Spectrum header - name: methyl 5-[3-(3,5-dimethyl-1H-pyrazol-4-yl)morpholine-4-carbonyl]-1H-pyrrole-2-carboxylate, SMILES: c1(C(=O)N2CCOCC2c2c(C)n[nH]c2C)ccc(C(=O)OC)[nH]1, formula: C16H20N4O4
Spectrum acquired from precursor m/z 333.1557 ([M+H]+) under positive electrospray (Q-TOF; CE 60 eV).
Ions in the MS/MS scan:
64.0186 2
86.0604 14
91.0293 5
92.0136 23
97.0764 9
109.0763 4
110.0841 5
119.0243 40
120.0083 100
123.0920 2
139.0869 14
163.0503 9
CCS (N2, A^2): 186.0
